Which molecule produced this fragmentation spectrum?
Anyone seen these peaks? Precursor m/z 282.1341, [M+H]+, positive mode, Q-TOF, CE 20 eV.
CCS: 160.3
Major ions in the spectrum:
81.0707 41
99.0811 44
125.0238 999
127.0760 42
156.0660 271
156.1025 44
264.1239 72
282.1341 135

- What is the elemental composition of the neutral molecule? C14H19NO5
- Which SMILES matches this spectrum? CCC1OCCC1C(=O)N(C)Cc1ccc(C(=O)O)o1
